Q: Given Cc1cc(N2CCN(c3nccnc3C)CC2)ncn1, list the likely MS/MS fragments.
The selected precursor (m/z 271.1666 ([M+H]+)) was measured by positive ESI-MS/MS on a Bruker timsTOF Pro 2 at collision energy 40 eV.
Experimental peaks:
data <- data.frame(MZ = c(136.087, 162.103, 109.076, 93.046, 92.050, 134.072, 147.080, 95.061, 271.167, 108.068, 146.072, 107.061, 132.056, 119.061),
  rel_int = c(1000, 785, 539, 181, 168, 119, 108, 85, 74, 70, 54, 52, 46, 45))
CCS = 167.4
